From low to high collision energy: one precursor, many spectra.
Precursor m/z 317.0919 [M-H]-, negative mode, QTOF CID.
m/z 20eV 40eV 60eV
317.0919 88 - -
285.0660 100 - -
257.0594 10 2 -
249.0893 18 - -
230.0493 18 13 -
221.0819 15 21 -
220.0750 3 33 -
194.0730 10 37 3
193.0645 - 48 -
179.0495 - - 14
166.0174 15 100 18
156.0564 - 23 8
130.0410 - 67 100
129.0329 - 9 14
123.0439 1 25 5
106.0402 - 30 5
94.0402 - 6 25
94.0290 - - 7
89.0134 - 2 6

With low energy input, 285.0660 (C13H10ClN6-) is the prominent product ion; with high energy input, 130.0410 (C7H4N3-) is.
From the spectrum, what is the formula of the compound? C14H15ClN6O
Annotated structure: C1(OC)CN(c2ncc(Cl)c(C)c2C#N)CC1c1c[nH]nn1
